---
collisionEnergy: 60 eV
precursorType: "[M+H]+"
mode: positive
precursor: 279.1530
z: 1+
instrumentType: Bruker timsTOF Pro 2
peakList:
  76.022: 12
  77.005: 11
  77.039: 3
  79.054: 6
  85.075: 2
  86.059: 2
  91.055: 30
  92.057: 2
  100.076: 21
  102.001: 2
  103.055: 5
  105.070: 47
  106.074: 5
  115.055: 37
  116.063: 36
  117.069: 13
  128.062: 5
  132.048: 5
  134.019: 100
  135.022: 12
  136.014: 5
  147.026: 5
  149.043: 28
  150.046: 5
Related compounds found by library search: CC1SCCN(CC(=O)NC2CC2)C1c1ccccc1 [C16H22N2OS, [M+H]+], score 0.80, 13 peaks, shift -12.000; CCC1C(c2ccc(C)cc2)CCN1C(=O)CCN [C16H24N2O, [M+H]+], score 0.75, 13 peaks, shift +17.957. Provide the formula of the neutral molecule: C15H22N2OS. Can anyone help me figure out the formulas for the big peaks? 134.019 C8H6S+; 115.055 C9H7+; 105.070 C8H9+. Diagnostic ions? 91.055 = benzyl/tropylium. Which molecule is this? 3-amino-2-methyl-1-(2-methyl-3-phenylthiomorpholin-4-yl)propan-1-one. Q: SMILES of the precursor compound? CC(CN)C(=O)N1CCSC(C)C1c1ccccc1.
